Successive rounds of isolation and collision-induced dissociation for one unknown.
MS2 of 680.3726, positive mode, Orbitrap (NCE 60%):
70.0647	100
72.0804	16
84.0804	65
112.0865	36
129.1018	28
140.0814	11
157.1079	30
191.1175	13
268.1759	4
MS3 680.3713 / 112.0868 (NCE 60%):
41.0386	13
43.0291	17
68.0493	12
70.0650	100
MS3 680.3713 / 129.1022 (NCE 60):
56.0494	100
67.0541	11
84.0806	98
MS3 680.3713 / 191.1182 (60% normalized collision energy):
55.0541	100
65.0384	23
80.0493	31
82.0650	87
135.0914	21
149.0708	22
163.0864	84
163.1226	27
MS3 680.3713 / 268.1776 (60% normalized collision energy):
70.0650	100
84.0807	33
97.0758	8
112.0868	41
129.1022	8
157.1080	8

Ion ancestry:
C30H50N9O9+, minus C25H40N6O9 gives C5H10N3+
C30H50N9O9+, minus C24H37N7O8 gives C6H13N2O+
C30H50N9O9+, minus C18H28N4O7 gives C12H22N5O2+
Question: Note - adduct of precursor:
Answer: [M+H]+
Question: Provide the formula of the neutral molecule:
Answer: C30H49N9O9
Question: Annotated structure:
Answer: C(N)(N)=NCCCC(N)C(=O)NC(CCCCN)C(=O)NC(CC(=O)O)C(=O)NC(C(=O)NC(Cc1ccc(O)cc1)C(=O)O)C(C)C
Question: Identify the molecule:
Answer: Thymopentin
